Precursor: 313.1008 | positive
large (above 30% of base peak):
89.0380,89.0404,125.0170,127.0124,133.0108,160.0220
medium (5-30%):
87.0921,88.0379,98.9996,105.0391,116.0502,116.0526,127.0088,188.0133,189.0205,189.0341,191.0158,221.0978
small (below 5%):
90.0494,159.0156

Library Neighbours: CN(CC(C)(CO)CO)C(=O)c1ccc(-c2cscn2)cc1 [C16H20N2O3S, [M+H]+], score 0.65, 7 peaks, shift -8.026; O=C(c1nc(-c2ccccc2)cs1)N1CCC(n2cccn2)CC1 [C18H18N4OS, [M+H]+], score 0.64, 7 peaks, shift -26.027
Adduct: [M+H-CH3OH]+
Neutral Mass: 344.1195
Candidate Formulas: C18H20N2O3S (+0.8 ppm), C15H27ClF2S2 (-3.9 ppm), C11H17FN8O2S (+5.3 ppm), C17H23Cl2FN2 (-7.2 ppm); 80 CHNOPSFCl formulas within 10 ppm
Formula: C18H20N2O3S
Precursor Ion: C17H17N2O2S+
Fragments: 160.0220 C9H6NS+; 116.0502 C8H6N+; 89.0380 C7H5+
Smiles: C1CCN(C(=O)c2ccc(-c3cscn3)cc2)C(CC(=O)OC)C1
Name: methyl 2-{1-[4-(1,3-thiazol-4-yl)benzoyl]piperidin-2-yl}acetate
Instrument: Bruker timsTOF Pro 2
Collision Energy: 60 eV
Ccs: 172.5
